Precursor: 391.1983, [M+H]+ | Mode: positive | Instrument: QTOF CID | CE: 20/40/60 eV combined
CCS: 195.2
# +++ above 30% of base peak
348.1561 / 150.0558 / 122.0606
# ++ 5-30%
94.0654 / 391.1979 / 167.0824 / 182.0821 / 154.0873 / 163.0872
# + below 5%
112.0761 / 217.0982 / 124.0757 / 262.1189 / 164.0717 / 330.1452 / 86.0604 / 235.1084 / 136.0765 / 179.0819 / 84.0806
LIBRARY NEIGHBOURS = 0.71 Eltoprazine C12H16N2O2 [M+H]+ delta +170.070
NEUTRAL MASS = 390.1903
CANDIDATE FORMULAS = C19H26N4O5 (+1.8 ppm), C13H27N8O4P (+4.4 ppm), C19H27ClN6O (-6.3 ppm), C16H28ClFN6O2 (-9.2 ppm); 88 CHNOPSFCl formulas within 10 ppm
FORMULA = C19H26N4O5
FRAGMENTS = 348.1561 C17H22N3O5+; 150.0558 C8H8NO2+; 122.0606 C7H8NO+
SMILES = Cc1nc(C2CC2)oc1C(=O)NCC1(O)CN(C(=O)C2CCC(=O)N(C)C2)C1
